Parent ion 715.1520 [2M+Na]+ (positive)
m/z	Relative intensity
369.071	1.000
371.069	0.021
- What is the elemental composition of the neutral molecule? C17H18N2O2S2
- Sum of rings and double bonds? 10
- Which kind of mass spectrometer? Bruker timsTOF Pro 2
- Energy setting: 20 eV
- CCS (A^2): 257.0
